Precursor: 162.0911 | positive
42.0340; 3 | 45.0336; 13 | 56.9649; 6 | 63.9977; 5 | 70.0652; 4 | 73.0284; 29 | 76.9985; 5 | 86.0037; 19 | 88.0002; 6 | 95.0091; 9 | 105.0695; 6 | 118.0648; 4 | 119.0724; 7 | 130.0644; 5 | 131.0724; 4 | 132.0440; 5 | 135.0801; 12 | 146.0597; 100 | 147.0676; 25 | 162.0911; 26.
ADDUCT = [M+H-2H2O]+
CANDIDATE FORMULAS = C8H17F2NS (-0.1 ppm), C10H15NO3 (-1.2 ppm), C5H16ClN5O (+3.1 ppm)
FORMULA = C10H15NO3
FRAGMENTS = 147.0676 C9H9NO+; 146.0597 C9H8NO+; 135.0801 C9H11O+; 119.0724 C8H9N+; 45.0336 C2H5O+
DIAGNOSTIC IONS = 70.0652 = pyrrolinium (proline/pyrrolidine immonium)
SMILES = O=C(O)C1CC(=O)N(C2CCCC2)C1
INSTRUMENT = Orbitrap ID-X
COLLISION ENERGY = NCE 45
